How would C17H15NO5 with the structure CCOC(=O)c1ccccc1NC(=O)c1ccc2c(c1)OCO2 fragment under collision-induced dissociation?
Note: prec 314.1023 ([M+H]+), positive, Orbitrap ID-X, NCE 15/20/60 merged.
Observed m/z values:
65.038(0.13) "C5H5+"
109.028(0.03) "C6H5O2+"
121.028(0.05) "C7H5O2+"
139.039(0.08)
149.023(1.00) "C8H5O3+"
268.060(0.10) "C15H10NO4+"
